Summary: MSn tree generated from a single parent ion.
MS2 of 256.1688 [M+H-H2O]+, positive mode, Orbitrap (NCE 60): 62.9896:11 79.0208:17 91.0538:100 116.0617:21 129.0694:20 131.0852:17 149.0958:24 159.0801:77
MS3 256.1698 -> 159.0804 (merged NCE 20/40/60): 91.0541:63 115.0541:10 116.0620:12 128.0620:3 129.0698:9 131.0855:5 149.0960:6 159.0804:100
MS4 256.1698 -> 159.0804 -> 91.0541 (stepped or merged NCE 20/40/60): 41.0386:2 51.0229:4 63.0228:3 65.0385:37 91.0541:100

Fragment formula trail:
C17H22NO+ -(C6H11N)-> C11H11O+ -(C4H4O)-> C7H7+
1. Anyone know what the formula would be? C17H23NO2
2. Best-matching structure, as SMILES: c1cc2c(cc1C(=O)N1CCCC(C)(O)C1)CCCC2
